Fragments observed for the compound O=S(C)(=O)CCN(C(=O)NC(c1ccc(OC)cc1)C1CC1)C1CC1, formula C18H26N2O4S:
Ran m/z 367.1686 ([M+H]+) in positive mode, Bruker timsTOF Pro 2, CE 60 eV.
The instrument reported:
# m/z	abundance
91.0547	71
103.0549	17
105.0703	20
107.0496	18
121.0653	100
128.0625	27
129.0700	29
130.0777	14
131.0496	49
145.0653	13
146.0732	77
161.0967	29
Collision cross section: 185.5
